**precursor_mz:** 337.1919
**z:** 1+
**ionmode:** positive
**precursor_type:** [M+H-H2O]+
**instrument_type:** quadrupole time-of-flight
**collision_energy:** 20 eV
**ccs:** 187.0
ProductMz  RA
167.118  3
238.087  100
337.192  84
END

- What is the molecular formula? C21H26N2O3
- Rings/DBs: 10
- Annotated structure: CCN(CC(C)(C)O)C(=O)c1ccc(C)c(NC(=O)c2ccccc2)c1
- Name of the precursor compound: 3-benzamido-N-ethyl-N-(2-hydroxy-2-methylpropyl)-4-methylbenzamide
